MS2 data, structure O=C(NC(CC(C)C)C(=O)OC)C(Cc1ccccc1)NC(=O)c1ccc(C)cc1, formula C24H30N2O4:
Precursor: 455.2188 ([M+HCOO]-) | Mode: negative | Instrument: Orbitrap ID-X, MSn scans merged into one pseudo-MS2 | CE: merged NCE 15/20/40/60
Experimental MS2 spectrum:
ABUNDANT, 30-100%:
134.0605 [C8H8NO-], 242.1174 [C15H16NO2-], 274.1431 [C16H20NO3-], 333.1955 [C22H25N2O-], 409.2112 [C24H29N2O4-]
LESS ABUNDANT, 5-30%:
41.9980 [CNO-], 44.9976 [CHO2-], 140.0712 [C7H10NO2-], 214.1225 [C14H16NO-], 377.1848 [C23H25N2O3-]
